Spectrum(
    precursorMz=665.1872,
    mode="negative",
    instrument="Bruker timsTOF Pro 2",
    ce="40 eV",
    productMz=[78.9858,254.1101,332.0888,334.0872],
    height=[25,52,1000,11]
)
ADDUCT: [2M-H]-
FORMULA: C13H17F2N3O3S
PRECURSOR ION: C26H33F4N6O6S2-
GROUPS: amide; aniline nitrogen; sulfonamide; benzene ring; pyrrolidine; aryl fluoride
SMILES: CS(=O)(=O)NCC(=O)NC1CCN(c2ccc(F)cc2F)C1
